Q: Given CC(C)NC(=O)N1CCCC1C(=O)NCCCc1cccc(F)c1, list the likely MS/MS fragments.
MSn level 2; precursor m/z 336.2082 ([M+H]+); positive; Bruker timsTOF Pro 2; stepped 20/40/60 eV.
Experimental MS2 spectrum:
over 30%: 70.066 [C4H8N+]	251.156 [C14H20FN2O+]
5 to 30%: 155.118 [C8H15N2O+]	181.098 [C9H13N2O2+]
up to 5%: 109.045 [C7H6F+]	140.144	154.103 [C9H13FN+]	183.113 [C9H15N2O2+]	210.124 [C10H16N3O2+]
Collision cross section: 179.4
